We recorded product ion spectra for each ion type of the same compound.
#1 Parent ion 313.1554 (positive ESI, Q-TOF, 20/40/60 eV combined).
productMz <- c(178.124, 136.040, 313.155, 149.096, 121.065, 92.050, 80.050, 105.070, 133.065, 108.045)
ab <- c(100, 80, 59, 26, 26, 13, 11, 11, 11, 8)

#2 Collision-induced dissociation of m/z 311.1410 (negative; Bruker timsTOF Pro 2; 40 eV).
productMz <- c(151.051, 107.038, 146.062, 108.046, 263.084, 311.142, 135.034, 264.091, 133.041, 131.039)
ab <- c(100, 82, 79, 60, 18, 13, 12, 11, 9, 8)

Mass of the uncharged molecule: 312.1481 from 313.1554 as [M+H]+; 312.1483 from 311.1410 as [M-H]-.
Formula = C18H20N2O3
Fragments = from the [M+H]+ precursor, 178.124 C11H16NO+, 149.096 C10H13O+, 136.040 C7H6NO2+, 121.065 C8H9O+, 92.050 C6H6N+
Smiles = CCOc1ccc2c(c1)CN(C(=O)c1c[nH]c(C)cc1=O)CC2
